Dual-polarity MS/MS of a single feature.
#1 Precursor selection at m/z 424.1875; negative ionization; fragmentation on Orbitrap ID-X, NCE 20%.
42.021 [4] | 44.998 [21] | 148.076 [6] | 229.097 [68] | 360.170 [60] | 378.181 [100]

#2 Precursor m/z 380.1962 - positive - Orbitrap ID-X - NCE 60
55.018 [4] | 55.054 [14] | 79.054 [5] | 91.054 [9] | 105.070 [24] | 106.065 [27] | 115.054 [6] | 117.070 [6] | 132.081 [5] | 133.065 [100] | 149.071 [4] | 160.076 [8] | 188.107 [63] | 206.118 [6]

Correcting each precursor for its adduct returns 379.1893 from 424.1875 as [M+HCOO]-, 379.1889 from 380.1962 as [M+H]+.
1. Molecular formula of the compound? C22H25N3O3
2. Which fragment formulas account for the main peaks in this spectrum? from the [M+H]+ precursor, 188.107 C12H14NO+; 133.065 C9H9O+; 106.065 C7H8N+; 105.070 C8H9+; 55.054 C4H7+
3. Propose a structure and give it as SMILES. c1cccc2c1CC(O)C2NC(=O)NCc1cccc(NC(=O)C2CCC2)c1
